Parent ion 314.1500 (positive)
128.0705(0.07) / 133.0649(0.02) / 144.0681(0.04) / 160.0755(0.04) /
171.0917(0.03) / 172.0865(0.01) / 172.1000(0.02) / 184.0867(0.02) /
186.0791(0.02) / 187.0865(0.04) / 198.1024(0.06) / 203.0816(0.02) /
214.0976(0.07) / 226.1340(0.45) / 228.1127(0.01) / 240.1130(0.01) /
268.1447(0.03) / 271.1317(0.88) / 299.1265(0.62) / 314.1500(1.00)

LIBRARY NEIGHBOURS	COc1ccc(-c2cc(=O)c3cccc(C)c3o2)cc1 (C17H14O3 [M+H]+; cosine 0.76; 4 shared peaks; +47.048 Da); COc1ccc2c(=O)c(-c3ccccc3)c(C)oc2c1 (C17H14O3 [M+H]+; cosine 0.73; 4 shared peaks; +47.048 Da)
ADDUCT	[M+H]+
FORMULA	C17H19N3O3
SMILES	COc1ccc(-c2cc(N3CCCC(C(=O)O)C3)ncn2)cc1
INSTRUMENT	Orbitrap ID-X
COLLISION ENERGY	NCE 60%
